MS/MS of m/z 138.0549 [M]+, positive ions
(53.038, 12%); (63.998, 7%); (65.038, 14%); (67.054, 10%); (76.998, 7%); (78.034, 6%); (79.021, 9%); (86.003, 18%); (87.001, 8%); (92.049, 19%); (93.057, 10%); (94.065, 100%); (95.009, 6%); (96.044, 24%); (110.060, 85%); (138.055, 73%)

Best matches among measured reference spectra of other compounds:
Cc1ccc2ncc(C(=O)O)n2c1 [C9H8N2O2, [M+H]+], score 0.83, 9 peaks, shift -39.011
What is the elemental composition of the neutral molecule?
C7H8NO2+
Natural-product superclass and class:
Alkaloids > Nicotinic acid alkaloids
Which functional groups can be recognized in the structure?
carboxylic acid, pyridine
2D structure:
C[n+]1cccc(C(=O)O)c1
What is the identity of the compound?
Trigonelline
Which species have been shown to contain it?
Coffea arabica, Schumanniophyton magnificum, Pisum sativum, Trigonella foenum-graecum, among others
Instrument:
Orbitrap ID-X
Energy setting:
NCE 45%
